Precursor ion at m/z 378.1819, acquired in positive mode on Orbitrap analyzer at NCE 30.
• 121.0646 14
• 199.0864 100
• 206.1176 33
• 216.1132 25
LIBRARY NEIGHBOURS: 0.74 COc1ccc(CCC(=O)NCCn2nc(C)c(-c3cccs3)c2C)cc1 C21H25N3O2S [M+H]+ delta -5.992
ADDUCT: [M+H]+
FORMULA: C22H23N3O3
FRAGMENTS: 216.1132 C12H14N3O+; 206.1176 C12H16NO2+; 199.0864 C12H11N2O+
DIAGNOSTIC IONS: 121.0646 = methoxybenzyl
SMILES: COc1ccc(CCC(=O)NCCn2nc(-c3ccccc3)ccc2=O)cc1
